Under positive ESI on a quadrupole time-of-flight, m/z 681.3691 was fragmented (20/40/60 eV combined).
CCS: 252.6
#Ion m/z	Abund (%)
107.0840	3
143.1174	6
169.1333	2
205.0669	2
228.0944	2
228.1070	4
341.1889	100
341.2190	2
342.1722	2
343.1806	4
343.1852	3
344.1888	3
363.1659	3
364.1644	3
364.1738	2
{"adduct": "[2M+H]+", "neutral_mass": "340.1821", "formula": "C17H28N2O3S", "groups": "amide; sulfonamide; piperidine", "smiles": "O=C(CN1C2CC3CCC2(CS1(=O)=O)C3(C)C)N1CCCCC1"}
